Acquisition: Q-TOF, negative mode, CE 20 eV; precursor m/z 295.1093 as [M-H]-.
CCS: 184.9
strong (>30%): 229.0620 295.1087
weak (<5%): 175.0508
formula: C17H16N2O3
precursor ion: C17H15N2O3-
fragments: 229.0620 C12H9N2O3-
smiles: CN1C(=O)c2ccc(NC(=O)C3CC4C=CC3C4)cc2C1=O
